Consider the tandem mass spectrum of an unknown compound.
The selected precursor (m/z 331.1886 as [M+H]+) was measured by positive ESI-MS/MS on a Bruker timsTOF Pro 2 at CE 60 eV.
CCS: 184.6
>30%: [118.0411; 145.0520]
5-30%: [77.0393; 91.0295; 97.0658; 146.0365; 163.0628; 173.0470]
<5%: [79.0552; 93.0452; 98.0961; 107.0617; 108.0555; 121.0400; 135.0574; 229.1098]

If [M+H]+ is correct, the neutral compound is 331.1886 - 1.0073 = 330.1813 Da.
How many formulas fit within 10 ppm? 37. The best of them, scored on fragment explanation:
C13H23FN6O3 -0.7 ppm, 100%
C14H27N4O3P -2.3 ppm, 100%
C16H22N6O2 +2.7 ppm, 100%
Coverage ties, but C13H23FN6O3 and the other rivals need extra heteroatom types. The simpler C16H22N6O2 is right (+2.7 ppm; RDBE 9).
Product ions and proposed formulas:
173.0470 C8H5N4O+, loss of C8H18N2O
145.0520 C7H5N4+, loss of C9H18N2O2
97.0658 C6H9O+, loss of C10H14N6O
91.0295 C5H3N2+, loss of C11H20N4O2
77.0393 C6H5+, loss of C10H18N6O2
Give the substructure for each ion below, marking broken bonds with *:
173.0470 *C(=O)c1ccnc(-n2cncn2)c1
145.0520 *c1ccnc(-n2cncn2)c1
97.0658 *CC1(*)CCOCC1
The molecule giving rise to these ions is C1CC(CNC(=O)c2ccnc(-n3cncn3)c2)(N(C)C)CCO1 (C16H22N6O2).
